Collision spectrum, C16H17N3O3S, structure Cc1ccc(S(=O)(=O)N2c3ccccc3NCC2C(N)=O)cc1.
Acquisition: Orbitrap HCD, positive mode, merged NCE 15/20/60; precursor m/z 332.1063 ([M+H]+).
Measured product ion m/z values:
Faint (0-5%) | 160.0631
Moderate (5-30%) | 119.0602	132.0681
Intense (30-100%) | 133.0759	177.0897
